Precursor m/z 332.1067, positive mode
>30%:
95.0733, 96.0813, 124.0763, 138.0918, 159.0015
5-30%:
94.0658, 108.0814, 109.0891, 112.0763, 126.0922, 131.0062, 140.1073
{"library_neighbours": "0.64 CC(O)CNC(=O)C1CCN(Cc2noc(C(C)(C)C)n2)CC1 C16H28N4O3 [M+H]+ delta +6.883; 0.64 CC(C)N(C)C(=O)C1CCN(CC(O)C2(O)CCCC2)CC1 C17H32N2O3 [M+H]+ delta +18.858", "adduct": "[M+H]+", "neutral_mass": "331.0987", "candidate_formulas": "C15H19ClFNO4 (+2.3 ppm), C11H18ClN7OS (+3.7 ppm), C11H17F4N3O2S (+5.0 ppm); 66 CHNOPSFCl formulas within 10 ppm", "formula": "C15H19ClFNO4", "fragments": "159.0015 C7H5ClFO+, 138.0918 C8H12NO+, 109.0891 C7H11N+, 96.0813 C6H10N+, 95.0733 C6H9N+", "smiles": "COCC1(O)CCN(C(=O)COc2ccc(F)cc2Cl)CC1", "instrument": "Bruker timsTOF Pro 2", "collision_energy": "40 eV", "ccs": "174.8"}
